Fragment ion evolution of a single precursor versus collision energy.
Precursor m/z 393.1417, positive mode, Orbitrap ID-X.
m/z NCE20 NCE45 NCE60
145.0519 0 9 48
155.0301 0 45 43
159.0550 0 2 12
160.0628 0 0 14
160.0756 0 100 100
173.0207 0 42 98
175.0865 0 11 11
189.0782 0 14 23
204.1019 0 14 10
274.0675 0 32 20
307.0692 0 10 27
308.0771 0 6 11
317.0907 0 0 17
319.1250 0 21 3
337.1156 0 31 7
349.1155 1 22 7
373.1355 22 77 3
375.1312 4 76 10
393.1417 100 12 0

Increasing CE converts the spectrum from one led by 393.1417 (C20H20F3N2O3+) to one led by 160.0756 (C10H10NO+).
adduct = [M+H]+
formula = C20H19F3N2O3
smiles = COc1ccc(NC(=O)c2cccc(C(F)(F)F)c2)cc1N1CCCCC1=O
